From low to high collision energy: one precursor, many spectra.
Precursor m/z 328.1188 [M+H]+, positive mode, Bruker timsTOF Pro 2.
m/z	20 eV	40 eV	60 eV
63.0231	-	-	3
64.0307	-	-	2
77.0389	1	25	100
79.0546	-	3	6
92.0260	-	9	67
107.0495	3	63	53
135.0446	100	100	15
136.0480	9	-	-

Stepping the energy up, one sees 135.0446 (C8H7O2+) lose its lead to 77.0389 (C6H5+).
1. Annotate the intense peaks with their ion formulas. 135.0446 C8H7O2+, 107.0495 C7H7O+, 92.0260 C6H4O+, 77.0389 C6H5+
2. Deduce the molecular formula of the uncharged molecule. C18H17NO5
3. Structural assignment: O1c2ccccc2N(C(=O)c2cccc(OC)c2)CC1C(=O)OC
